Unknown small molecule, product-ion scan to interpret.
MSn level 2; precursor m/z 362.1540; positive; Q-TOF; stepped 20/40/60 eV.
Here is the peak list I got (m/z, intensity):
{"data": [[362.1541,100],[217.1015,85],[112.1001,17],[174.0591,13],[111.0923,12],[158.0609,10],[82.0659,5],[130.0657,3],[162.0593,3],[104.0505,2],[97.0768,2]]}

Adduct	[M+H]+
Neutral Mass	361.1460
Precursor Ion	C18H24N3O3S+
Fragments	174.0591 C7H12NO2S+; 158.0609 C10H8NO+; 112.1001 C6H12N2+; 111.0923 C6H11N2+; 82.0659 C5H8N+
Formula	C18H23N3O3S
Smiles	O=S(=O)(C1CC1)N1CCCN(Cc2cc(-c3ccccc3)no2)CC1
